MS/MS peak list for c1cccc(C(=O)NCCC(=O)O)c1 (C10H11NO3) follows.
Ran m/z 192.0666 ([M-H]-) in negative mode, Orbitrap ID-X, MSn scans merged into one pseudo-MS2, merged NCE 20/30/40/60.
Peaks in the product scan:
41.998,0.810|120.045,1.000|192.066,0.287
